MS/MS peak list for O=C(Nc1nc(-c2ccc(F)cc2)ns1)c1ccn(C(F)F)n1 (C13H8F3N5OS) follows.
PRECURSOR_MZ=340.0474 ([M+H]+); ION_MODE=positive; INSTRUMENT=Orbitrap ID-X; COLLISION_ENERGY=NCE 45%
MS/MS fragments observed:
strong (>30%): 163.031
medium (5-30%): 145.020 [C5H3F2N2O+] 95.024 [C4H3N2O+] 176.008 167.008 122.040 219.014
weak (<5%): 113.034 151.013 197.018
